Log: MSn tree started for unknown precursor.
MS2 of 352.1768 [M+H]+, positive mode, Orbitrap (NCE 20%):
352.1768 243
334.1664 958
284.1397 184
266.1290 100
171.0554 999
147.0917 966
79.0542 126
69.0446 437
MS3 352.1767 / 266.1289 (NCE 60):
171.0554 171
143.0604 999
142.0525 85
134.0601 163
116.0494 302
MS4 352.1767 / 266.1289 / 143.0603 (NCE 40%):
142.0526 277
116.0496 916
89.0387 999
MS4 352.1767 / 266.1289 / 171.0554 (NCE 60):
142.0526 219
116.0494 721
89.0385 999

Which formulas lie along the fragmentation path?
C19H22N5O2+, minus C3H6N2O gives C16H16N3O+, minus C7H9NO gives C9H7N2+
C19H22N5O2+, minus C3H6N2O gives C16H16N3O+, minus C6H9N gives C10H7N2O+
formula: C19H21N5O2
smiles: c1cc(C(=O)NC2CC(Cn3cccn3)CC2O)cc(-c2ccn[nH]2)c1
name: rac-N-[(1R,2R)-2-hydroxy-4-[(1H-pyrazol-1-yl)methyl]cyclopentyl]-3-(1H-pyrazol-3-yl)benzamide
